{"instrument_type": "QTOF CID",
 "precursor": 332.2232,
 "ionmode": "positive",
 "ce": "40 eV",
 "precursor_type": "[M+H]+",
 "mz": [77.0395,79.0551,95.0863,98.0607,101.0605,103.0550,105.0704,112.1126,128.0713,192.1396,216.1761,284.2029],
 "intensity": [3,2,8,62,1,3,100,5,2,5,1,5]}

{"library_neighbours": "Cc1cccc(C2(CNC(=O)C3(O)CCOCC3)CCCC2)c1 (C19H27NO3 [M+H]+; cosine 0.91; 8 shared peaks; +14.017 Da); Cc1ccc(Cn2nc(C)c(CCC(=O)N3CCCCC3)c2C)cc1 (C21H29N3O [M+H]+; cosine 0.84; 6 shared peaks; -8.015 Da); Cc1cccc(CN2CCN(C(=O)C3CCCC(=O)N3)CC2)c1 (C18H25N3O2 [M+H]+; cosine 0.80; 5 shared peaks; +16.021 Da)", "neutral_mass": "331.2147", "formula": "C20H29NO3", "fragments": "105.0704 C8H9+, 98.0607 C5H8NO+, 95.0863 C7H11+", "smiles": "Cc1ccccc1C1(CNC(=O)C2(O)CCOCC2)CCCCC1"}
